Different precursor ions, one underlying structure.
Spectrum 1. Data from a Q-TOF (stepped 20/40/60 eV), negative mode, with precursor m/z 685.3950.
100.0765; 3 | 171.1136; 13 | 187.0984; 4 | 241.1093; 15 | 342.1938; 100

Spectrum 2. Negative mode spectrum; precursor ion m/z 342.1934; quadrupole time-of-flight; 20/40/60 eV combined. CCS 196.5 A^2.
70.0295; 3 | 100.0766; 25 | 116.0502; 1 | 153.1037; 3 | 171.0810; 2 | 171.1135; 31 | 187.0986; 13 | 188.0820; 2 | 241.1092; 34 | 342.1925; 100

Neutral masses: 343.2011 from 685.3950 as [2M-H]-, 343.2007 from 342.1934 as [M-H]-.
What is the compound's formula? C18H25N5O2
Peak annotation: from the [2M-H]- precursor, 342.1938 C18H24N5O2-; 241.1093 C13H13N4O-; 187.0984 C10H11N4-; 171.1136 C8H15N2O2-; 100.0765 C5H10NO-
Translate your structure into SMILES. Cc1nc(C(NC(=O)CCNC(=O)C(C)(C)C)c2ccccc2)n[nH]1
